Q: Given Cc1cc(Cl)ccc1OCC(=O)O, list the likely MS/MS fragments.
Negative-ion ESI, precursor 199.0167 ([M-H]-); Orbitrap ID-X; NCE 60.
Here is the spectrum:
m/z & rel. int. \\
105.0341 & 7 \\
121.0290 & 10 \\
141.0107 & 100 \\
